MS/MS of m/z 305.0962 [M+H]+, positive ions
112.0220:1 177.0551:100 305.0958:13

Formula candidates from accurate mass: C15H16N2O3S (+2.5 ppm), C12H14F6O2 (-2.9 ppm), C9H18F2N2O5S (-5.0 ppm); 59 CHNOPSFCl formulas within 10 ppm
Formula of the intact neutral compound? C15H16N2O3S
Report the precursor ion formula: C15H17N2O3S+
Q: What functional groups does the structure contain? amide; benzene ring; thiazole
In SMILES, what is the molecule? Cc1csc(CNC(=O)c2ccc3c(c2)OCCCO3)n1
Exam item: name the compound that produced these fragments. N-[(4-methyl-1,3-thiazol-2-yl)methyl]-3,4-dihydro-2H-1,5-benzodioxepine-7-carboxamide
Instrument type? Bruker timsTOF Pro 2
Which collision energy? 20 eV
CCS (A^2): 173.1
